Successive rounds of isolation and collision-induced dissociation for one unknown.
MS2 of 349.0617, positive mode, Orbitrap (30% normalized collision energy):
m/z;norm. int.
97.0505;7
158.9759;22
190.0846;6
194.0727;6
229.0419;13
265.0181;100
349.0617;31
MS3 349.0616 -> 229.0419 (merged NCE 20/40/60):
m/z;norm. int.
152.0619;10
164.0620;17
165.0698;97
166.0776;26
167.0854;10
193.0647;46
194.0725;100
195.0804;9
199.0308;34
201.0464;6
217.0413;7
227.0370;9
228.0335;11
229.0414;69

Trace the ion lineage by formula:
C16H15Cl2N4O+ -(C2H5ClN4)-> C14H10ClO+
Q: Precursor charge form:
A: [M+H]+
Q: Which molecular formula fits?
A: C16H14Cl2N4O
Q: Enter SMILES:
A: Clc1cccc(Cl)c1COc1cccc(CNc2ncn[nH]2)c1
